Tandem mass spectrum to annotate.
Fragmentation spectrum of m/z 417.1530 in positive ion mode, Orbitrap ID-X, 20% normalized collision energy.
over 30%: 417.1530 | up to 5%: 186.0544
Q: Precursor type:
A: [M+H]+
Q: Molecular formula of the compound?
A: C21H19F3N4O2
Q: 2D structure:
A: COc1ccc2nccc(C(=O)N3CCN(c4ccc(C(F)(F)F)cn4)CC3)c2c1
